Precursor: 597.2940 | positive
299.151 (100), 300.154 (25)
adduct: [2M+H]+
formula: C16H18N4O2
instrument: Bruker timsTOF Pro 2
collision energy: 20 eV
ccs: 244.5
